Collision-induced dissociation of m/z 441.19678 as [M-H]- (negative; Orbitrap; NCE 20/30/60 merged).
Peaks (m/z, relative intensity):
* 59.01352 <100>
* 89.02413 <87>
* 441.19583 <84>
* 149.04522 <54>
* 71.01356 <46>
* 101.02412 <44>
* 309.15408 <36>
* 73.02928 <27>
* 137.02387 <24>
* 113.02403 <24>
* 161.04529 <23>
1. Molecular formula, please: C18H34O12
2. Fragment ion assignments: 309.15408 C13H25O8-; 149.04522 C5H9O5-; 137.02387 C7H5O3-; 101.02412 C4H5O3-; 89.02413 C3H5O3-; 73.02928 C3H5O2-; 71.01356 C3H3O2-; 59.01352 C2H3O2-
3. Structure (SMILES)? CC(C)C(O)(CO)CCOC1OC(COC2OCC(O)(CO)C2O)C(O)C(O)C1O
